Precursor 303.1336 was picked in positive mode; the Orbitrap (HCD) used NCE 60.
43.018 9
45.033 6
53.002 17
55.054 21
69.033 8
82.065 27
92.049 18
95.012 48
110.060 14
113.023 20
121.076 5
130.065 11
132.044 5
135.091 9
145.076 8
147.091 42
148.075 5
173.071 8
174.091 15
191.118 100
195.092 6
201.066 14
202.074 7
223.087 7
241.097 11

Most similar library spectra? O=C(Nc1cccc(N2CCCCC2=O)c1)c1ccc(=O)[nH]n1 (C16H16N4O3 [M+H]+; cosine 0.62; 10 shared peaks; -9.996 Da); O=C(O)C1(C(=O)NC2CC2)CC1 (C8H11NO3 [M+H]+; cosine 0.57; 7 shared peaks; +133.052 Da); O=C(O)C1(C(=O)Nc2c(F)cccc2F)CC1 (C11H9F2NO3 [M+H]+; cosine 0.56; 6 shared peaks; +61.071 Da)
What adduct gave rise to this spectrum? [M+H]+
Candidate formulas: C8H22N4O6S (+1.1 ppm), C16H18N2O4 (-1.1 ppm), C10H19N6O3P (+2.3 ppm), C7H17F3N8S (+4.7 ppm); 19 CHNOPSFCl formulas within 5 ppm
Molecular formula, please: C16H18N2O4
Putative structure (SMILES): O=C1CCCCN1c1cccc(NC(=O)C2(C(=O)O)CC2)c1
